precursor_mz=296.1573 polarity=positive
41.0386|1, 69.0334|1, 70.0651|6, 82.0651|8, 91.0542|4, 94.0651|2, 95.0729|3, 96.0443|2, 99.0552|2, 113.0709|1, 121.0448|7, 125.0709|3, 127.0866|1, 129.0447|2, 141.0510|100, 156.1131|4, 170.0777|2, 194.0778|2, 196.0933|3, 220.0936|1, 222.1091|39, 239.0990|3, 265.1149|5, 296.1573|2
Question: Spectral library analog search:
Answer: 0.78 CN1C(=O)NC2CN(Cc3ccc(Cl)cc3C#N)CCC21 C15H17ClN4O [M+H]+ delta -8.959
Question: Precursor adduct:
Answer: [M+H]+
Question: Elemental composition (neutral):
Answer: C15H19F2N3O
Question: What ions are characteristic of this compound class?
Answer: 91.0542 = benzyl/tropylium
Question: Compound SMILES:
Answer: CN1C(=O)NC2CN(CCc3ccc(F)c(F)c3)CCC21
Question: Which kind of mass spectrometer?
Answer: Orbitrap ID-X
Question: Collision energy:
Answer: NCE 45%
